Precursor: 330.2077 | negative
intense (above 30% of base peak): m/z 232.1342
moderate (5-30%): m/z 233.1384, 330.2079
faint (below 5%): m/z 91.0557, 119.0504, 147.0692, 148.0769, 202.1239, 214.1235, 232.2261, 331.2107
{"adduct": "[M-H]-", "formula": "C20H29NO3", "fragments": "232.1342 C14H18NO2-, 214.1235 C14H16NO-, 202.1239 C13H16NO-, 148.0769 C9H10NO-", "name": "2-(1-hydroxycyclohexyl)-N-[2-(oxolan-3-yl)-1-phenylethyl]acetamide", "smiles": "O=C(CC1(O)CCCCC1)NC(CC1CCOC1)c1ccccc1", "instrument": "Bruker timsTOF Pro 2", "collision_energy": "stepped 20/40/60 eV", "ccs": "187.2"}
